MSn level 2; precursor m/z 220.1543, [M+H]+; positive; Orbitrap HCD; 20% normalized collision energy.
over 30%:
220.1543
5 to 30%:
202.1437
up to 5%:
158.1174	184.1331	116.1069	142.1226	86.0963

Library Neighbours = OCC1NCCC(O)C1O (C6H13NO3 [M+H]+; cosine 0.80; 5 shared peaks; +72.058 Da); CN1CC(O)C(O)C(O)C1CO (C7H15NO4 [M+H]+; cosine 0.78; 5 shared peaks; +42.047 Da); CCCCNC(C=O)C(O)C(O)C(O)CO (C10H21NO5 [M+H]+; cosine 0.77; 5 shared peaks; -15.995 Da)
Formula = C10H21NO4
Precursor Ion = C10H22NO4+
Fragments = 202.1437 C10H20NO3+; 158.1174 C8H16NO2+
Neutral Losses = H2O (water) to 202.1437
Smiles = CCCCN1CC(O)C(O)C(O)C1CO
Name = Miglustat
